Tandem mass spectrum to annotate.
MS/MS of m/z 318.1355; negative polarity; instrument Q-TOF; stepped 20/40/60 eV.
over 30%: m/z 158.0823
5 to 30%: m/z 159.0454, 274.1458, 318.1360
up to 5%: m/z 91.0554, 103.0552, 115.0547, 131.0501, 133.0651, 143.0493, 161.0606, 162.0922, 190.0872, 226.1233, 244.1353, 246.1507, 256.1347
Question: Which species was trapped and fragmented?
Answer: [M-H]-
Question: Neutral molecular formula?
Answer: C17H21NO5
Question: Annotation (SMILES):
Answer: c1ccc2c(c1)C(CC(=O)N(CC(=O)O)C1CCOCC1)OC2
